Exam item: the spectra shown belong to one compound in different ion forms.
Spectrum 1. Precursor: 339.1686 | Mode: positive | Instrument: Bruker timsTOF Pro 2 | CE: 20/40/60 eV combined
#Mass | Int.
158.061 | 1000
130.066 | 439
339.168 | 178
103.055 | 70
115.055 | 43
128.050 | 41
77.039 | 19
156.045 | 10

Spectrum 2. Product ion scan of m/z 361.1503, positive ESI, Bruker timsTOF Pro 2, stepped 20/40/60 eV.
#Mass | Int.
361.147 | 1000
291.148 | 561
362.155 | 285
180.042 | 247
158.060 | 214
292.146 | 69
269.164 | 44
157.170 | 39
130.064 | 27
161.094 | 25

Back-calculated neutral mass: 338.1613 from 339.1686 as [M+H]+, 338.1611 from 361.1503 as [M+Na]+.
Formula	C18H21F3N2O
Fragments	from the [M+Na]+ precursor, 291.148 C17H20N2NaO+; 269.164 C17H21N2O+; 180.042 C10H7NNaO+; 158.060 C10H8NO+
Smiles	CCCC1(C(F)(F)F)CCCN1Cc1cc2ccccc2[nH]c1=O
